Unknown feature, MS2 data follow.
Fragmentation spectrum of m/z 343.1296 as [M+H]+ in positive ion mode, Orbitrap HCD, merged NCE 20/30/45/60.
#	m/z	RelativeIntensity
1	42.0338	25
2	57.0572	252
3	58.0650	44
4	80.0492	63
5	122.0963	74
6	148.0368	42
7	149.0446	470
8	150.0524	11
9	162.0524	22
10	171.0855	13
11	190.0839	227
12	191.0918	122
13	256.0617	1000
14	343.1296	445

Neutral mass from [M+H]+: 343.1296 - 1.0073 = 342.1223 Da.
Formula: C13H21F3N2O3S, -0.5 ppm, RDBE 3 (one of 33 candidates at 5 ppm).
Reading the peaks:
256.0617 C9H13F3NO2S+, loss of C4H9NO
191.0918 C9H12F3N+, loss of C4H10NO3S
190.0839 C9H11F3N+, loss of C4H11NO3S
149.0446 C6H6F3N+, loss of C7H16NO3S
57.0572 C3H7N+, loss of C10H15F3NO3S
For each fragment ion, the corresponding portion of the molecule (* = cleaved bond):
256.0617 *CN1CC2C(C(F)(F)F)(CCCS2(=O)=O)C1
57.0572 *NC(C)C
With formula C13H21F3N2O3S, the structure that explains the spectrum is CC(C)NC(=O)CN1CC2C(C(F)(F)F)(CCCS2(=O)=O)C1.
Remember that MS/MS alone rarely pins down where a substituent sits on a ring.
